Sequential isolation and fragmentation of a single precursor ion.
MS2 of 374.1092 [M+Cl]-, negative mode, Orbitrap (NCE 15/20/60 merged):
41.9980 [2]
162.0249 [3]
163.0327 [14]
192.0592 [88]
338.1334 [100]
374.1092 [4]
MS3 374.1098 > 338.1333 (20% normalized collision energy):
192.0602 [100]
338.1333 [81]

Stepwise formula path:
C19H21ClN3OS- -(ClH)-> C19H20N3OS-
What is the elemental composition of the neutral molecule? C19H21N3OS. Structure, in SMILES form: CCC(C(=O)NCCc1ncc(-c2cccs2)[nH]1)c1ccccc1.
